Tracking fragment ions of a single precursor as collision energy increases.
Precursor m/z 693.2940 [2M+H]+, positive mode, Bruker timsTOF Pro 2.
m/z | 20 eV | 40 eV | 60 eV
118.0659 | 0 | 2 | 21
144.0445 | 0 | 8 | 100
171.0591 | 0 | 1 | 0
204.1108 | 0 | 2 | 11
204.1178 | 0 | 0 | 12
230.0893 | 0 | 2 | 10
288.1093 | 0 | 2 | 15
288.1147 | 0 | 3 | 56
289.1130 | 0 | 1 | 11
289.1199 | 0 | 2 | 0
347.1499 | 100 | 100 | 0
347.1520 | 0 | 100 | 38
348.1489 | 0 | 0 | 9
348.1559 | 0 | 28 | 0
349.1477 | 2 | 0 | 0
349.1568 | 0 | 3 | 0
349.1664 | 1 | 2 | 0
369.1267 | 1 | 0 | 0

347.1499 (C20H19N4O2+) rules the low-energy spectrum, and 144.0445 (C9H6NO+) rules the high-energy one.
{"formula": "C20H18N4O2", "smiles": "CNC(=O)Cn1ccc2ccc(NC(=O)c3ccc4cc[nH]c4c3)cc21"}
